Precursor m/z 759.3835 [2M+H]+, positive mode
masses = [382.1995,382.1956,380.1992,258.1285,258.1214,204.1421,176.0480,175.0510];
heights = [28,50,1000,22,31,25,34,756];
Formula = C22H25N3O3
Fragments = 175.0510 C9H7N2O2+
Groups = amide; benzene ring; piperidine; imidazole
Smiles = c1(=O)[nH]c2cc(C(=O)N3CCC(Oc4c(C)cccc4C)CC3)ccc2n1C
Instrument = Bruker timsTOF Pro 2
Collision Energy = 40 eV
Ccs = 288.3
